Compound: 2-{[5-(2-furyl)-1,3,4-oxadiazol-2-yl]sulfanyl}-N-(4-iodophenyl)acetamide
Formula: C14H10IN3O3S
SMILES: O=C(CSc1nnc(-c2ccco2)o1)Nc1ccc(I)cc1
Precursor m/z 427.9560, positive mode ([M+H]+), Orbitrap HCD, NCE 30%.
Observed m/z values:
strong (>30%): 95.0124 149.0342
medium (5-30%): 93.0331 190.0194 205.0304 [C9H7N3OS+] 209.0016 [C8H5N2O3S+] 427.9574 [C14H11IN3O3S+]
weak (<5%): 65.0382 110.9896 133.0520 [C8H7NO+] 135.0186 [C6H3N2O2+] 137.0342 [C6H5N2O2+] 183.0222 [C7H7N2O2S+] 223.0744 318.9401 409.9471 [C14H9IN3O2S+]
